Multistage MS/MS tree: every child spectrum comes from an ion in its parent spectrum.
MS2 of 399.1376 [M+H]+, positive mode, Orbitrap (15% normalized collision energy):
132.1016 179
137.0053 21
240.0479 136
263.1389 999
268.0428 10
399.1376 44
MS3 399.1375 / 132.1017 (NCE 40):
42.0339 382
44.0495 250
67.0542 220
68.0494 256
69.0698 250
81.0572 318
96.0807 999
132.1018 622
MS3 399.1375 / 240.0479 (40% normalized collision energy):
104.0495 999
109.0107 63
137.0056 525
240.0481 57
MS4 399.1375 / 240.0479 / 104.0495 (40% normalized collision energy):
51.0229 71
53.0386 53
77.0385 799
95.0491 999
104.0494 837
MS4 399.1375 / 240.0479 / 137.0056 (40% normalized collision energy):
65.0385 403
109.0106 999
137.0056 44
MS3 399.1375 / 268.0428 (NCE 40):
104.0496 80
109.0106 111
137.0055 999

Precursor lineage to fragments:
C21H23N2O4S+, minus C15H9NO2S gives C6H14NO2+
C21H23N2O4S+, minus C7H13NO3 gives C14H10NOS+, minus C7H4OS gives C7H6N+
C21H23N2O4S+, minus C6H13NO2 gives C15H10NO2S+
1. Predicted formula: C21H22N2O4S
2. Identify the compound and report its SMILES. O=C(C(c1ccccc1)n1sc2ccccc2c1=O)N1CC(CO)C(CO)C1
